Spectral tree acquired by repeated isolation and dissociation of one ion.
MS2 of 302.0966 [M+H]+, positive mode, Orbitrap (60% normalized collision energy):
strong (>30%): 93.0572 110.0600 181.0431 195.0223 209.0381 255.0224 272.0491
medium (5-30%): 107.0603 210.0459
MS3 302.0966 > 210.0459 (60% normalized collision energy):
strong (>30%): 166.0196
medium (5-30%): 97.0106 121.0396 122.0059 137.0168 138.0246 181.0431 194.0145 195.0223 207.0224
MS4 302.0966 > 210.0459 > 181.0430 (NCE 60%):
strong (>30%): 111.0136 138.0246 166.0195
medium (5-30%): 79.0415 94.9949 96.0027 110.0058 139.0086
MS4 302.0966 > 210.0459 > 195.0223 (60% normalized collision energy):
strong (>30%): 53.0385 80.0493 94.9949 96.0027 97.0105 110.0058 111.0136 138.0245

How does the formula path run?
C15H16N3O2S+ -(C6H6N)-> C9H10N2O2S+ -(CHO)-> C8H9N2OS+
C15H16N3O2S+ -(C6H6N)-> C9H10N2O2S+ -(CH3)-> C8H7N2O2S+
- Elemental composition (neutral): C15H15N3O2S
- 2D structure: c1ccc(CNc2nc3c(OC)ccc(OC)c3s2)nc1
